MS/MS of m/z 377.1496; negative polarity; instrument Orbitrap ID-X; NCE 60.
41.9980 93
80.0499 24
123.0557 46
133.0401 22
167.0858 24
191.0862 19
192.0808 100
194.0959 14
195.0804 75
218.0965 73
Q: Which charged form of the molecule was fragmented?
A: [M-H]-
Q: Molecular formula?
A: C22H22N2O4
Q: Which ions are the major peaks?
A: 195.0804 C14H11O-; 191.0862 C15H11-; 167.0858 C13H11-; 133.0401 C7H5N2O-; 123.0557 C6H7N2O-
Q: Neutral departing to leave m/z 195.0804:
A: C8H10N2O3
Q: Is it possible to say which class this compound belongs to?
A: Benzene and substituted derivatives / Diphenylmethanes
Q: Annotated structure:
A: COC(c1ccccc1)(c1ccccc1)C(Oc1nc(C)cc(C)n1)C(=O)O
Q: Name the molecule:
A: Ambrisentan
